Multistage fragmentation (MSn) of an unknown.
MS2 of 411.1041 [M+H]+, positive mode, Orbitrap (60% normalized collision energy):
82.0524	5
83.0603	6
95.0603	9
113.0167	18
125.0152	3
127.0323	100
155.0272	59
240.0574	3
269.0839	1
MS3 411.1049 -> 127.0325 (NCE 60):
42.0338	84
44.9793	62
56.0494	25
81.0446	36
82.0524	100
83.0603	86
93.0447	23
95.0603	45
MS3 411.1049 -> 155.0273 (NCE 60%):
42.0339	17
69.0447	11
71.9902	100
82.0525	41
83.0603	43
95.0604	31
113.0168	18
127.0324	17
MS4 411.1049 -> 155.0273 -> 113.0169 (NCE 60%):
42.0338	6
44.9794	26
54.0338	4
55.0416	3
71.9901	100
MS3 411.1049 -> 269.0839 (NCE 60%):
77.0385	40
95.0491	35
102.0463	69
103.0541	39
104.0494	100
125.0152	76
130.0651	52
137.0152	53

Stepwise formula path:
C21H20ClN4OS+ -(C16H13ClN2O)-> C5H7N2S+
C21H20ClN4OS+ -(C15H13ClN2)-> C6H7N2OS+ -(C2H2O)-> C4H5N2S+
C21H20ClN4OS+ -(C5H6N2OS)-> C16H14ClN2+
Formula: C21H19ClN4OS
Smiles: Clc1ccc(C2CC(c3ccccc3)=NN2C(=O)CSc2nccn2C)cc1
